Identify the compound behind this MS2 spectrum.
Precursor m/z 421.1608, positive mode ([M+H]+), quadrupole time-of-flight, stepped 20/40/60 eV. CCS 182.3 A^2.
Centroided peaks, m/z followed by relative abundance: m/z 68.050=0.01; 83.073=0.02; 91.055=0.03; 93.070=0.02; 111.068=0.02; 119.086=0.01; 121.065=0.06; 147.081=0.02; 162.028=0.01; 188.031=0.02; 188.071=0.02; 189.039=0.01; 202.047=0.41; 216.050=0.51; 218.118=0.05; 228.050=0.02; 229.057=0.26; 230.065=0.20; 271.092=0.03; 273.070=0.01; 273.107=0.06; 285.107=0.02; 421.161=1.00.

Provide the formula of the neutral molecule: C19H19F3N6O2. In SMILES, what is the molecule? Cc1ccc(OCC(=O)N2CCN(c3cc(C(F)(F)F)nc4ncnn34)CC2)cc1.
